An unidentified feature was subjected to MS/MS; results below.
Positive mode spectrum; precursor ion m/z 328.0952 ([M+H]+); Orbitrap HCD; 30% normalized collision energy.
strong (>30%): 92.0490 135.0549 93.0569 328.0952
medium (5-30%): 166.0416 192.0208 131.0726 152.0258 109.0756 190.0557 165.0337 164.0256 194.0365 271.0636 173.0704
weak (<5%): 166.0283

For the [M+H]+ case the neutral comes to 328.0952 - 1.0073 = 327.0879 Da.
Elemental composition C16H14ClN5O (-2.3 ppm, RDBE 12), picked from 36 formulas within 5 ppm.
The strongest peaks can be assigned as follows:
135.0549 C7H7N2O+, loss of C9H8ClN3
109.0756 C6H9N2+, loss of C10H6ClN3O
93.0569 C6H7N+, loss of C10H8ClN4O
92.0490 C6H6N+, loss of C10H9ClN4O
Annotation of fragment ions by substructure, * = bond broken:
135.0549 *C(=O)NCc1cccnc1
109.0756 *NCc1cccnc1
93.0569 *Cc1cccnc1
92.0490 *Cc1cccnc1
Conclusion: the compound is Cc1c(C(=O)NCc2cccnc2)nnn1-c1cccc(Cl)c1, formula C16H14ClN5O.
